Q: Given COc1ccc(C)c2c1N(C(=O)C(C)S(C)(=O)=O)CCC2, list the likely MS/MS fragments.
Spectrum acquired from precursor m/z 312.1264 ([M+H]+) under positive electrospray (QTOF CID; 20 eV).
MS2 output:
below 5%: 135.0115 [C4H7O3S+], 162.0923 [C10H12NO+], 176.1075 [C11H14NO+], 232.1337 [C14H18NO2+] | 5-30%: 202.1235 [C13H16NO+], 204.1028 [C12H14NO2+], 204.1392 [C13H18NO+] | above 30% of base peak: 177.1153 [C11H15NO+], 178.1230 [C11H16NO+], 233.1416 [C14H19NO2+], 312.1275 [C15H22NO4S+]
CCS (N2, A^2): 163.5
